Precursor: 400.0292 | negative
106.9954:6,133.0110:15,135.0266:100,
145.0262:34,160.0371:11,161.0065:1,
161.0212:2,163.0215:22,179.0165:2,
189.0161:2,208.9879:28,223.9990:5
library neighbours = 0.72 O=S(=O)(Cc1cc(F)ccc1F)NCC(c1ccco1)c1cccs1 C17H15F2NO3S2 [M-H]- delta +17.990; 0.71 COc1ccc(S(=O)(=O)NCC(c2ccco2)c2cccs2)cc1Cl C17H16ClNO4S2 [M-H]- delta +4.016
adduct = [M-H]-
neutral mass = 401.0367
formula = C17H14F3NO3S2
smiles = O=S(=O)(NCC(c1ccsc1)c1ccco1)c1cccc(C(F)(F)F)c1
instrument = Orbitrap ID-X
collision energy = NCE 60
